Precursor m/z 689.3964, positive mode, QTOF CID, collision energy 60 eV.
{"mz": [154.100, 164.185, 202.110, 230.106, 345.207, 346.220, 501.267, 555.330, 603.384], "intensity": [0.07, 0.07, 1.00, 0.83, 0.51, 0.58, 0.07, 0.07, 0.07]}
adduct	[2M+H]+
formula	C17H24N6O2
precursor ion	C34H49N12O4+
fragments	202.110 C10H12N5+
groups	amide, piperidine
smiles	CC1(C)CC(NC(=O)C2CCN(c3ccc4nncn4n3)CC2)CO1
